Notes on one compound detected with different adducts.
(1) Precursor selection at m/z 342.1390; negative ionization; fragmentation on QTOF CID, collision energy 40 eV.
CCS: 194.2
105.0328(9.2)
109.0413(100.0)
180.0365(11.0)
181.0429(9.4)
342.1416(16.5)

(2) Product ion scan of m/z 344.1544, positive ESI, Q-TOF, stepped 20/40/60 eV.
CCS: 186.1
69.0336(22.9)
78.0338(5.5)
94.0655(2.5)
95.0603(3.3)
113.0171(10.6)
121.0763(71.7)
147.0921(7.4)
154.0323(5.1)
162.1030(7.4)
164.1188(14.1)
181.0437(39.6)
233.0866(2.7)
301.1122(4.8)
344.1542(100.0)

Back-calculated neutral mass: 343.1463 from 342.1390 as [M-H]-, 343.1471 from 344.1544 as [M+H]+.
Top-ranked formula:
C17H21N5OS
Assign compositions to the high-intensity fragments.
from the [M+H]+ precursor, 181.0437 C8H9N2OS+; 164.1188 C9H14N3+; 121.0763 C7H9N2+; 113.0171 C4H5N2S+; 69.0336 C4H5O+
Best-matching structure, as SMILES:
O=C(Nc1nc(CN2CCN(c3ccccn3)CC2)cs1)C1CC1
Annotated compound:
N-(4-{[4-(pyridin-2-yl)piperazin-1-yl]methyl}-1,3-thiazol-2-yl)cyclopropanecarboxamide
